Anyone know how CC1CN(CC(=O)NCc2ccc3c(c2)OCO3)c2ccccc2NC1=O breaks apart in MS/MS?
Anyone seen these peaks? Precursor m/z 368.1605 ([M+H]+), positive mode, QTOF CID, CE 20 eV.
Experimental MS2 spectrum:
{135.045, 1.00} <C8H7O2+>, {189.103, 0.07} <C11H13N2O+>, {217.097, 0.04} <C12H13N2O2+>, {350.151, 0.53} <C20H20N3O3+>, {368.161, 0.04} <C20H22N3O4+>
Ion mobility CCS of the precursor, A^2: 193.6
